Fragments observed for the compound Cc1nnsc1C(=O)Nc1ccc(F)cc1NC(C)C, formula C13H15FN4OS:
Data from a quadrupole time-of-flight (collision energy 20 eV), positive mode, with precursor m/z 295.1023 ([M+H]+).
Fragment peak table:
225.0498=1000
191.0622=827
98.9904=546
153.0464=284
125.0518=244
163.0672=208
169.0238=173
179.0985=168
151.0677=153
167.0986=131
195.0929=129
101.0172=91
137.0513=90
227.0468=84
207.0393=81
267.0972=80
295.1023=56
101.0055=45
206.1218=38
224.0405=36
CCS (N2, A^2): 166.3
